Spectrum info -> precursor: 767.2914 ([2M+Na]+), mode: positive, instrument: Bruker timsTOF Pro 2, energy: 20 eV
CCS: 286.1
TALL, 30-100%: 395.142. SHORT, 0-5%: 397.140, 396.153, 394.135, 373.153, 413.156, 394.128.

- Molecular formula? C20H24N2O3S
